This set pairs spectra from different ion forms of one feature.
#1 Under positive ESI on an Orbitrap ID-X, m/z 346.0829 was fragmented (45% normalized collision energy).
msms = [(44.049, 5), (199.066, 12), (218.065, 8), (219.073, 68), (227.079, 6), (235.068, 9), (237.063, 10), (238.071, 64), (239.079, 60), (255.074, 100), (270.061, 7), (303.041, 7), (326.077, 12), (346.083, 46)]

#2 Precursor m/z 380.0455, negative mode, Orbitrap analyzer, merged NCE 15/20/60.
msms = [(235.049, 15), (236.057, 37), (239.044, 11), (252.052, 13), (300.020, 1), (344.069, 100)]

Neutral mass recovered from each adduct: 345.0756 from 346.0829 as [M+H]+, 345.0761 from 380.0455 as [M+Cl]-.
{"formula": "C14H14F3N3O2S", "fragments": "from the [M+H]+ precursor, 326.077 C14H14F2N3O2S+, 239.079 C12H10F3N2+, 237.063 C12H8F3N2+, 219.073 C12H9F2N2+, 199.066 C12H8FN2+", "smiles": "CN(C)S(=O)(=O)c1ccc(Nc2cccc(C(F)(F)F)c2)nc1"}
